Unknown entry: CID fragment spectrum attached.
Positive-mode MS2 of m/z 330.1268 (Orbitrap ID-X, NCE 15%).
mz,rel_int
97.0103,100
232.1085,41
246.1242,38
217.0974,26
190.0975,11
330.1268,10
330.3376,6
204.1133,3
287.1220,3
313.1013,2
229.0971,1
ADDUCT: [M+H]+
FORMULA: C17H19N3O2S
GROUPS: amide, urea, benzene ring, thiophene
SMILES: c12cc(NC(=O)NCc3cccs3)ccc1CCN(C(C)=O)C2
